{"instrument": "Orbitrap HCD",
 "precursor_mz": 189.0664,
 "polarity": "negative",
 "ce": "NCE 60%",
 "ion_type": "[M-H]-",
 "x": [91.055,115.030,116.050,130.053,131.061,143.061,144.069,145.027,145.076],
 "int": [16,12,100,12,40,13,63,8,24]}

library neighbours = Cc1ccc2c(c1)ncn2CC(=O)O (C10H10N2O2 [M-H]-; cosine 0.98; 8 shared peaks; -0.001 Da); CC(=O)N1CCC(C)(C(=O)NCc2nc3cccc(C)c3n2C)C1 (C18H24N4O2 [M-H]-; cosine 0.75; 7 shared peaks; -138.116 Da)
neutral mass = 190.0742
formula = C10H10N2O2
precursor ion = C10H9N2O2-
fragments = 144.069 C9H8N2-; 131.061 C8H7N2-; 116.050 C8H6N-
rdbe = 7
smiles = Cc1ccc2ncn(CC(=O)O)c2c1
